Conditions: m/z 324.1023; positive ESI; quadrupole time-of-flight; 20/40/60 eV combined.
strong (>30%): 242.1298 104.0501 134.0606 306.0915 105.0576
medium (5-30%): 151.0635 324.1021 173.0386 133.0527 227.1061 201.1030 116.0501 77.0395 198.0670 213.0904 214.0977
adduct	[M+H]+
formula	C14H17N3O4S
smiles	CCn1cc(S(=O)(=O)N(C)c2ccccc2C(=O)O)nc1C
